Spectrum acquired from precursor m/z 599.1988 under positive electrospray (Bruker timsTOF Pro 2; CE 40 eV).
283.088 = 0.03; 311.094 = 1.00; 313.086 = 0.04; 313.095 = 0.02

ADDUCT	[2M+Na]+
FORMULA	C14H16N4OS
RDBE	9
SMILES	CC1CN(C)c2ccccc2N(C(=O)c2csnn2)C1
